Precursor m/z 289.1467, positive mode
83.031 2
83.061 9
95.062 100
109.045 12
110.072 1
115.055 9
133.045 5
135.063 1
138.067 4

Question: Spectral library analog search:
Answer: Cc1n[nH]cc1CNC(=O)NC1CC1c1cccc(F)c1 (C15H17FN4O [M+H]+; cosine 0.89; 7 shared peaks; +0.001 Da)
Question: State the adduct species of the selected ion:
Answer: [M+H]+
Question: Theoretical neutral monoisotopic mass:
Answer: 288.1386
Question: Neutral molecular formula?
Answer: C15H17FN4O
Question: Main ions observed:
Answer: 138.067 C6H8N3O+; 133.045 C9H6F+; 115.055 C9H7+; 109.045 C7H6F+; 83.061 C4H7N2+
Question: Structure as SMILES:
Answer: n1cc(CNC(=O)NC2CC2c2ccc(F)cc2)cn1C
Question: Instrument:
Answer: Bruker timsTOF Pro 2
Question: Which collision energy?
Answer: 60 eV
Question: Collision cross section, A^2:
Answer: 177.3
